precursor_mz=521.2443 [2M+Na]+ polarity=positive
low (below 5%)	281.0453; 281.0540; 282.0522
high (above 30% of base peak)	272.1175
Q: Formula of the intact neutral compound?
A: C13H16FN3O
Q: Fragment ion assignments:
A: 272.1175 C13H16FN3NaO+
Q: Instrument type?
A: Bruker timsTOF Pro 2
Q: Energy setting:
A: 20/40/60 eV combined
Q: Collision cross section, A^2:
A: 209.3
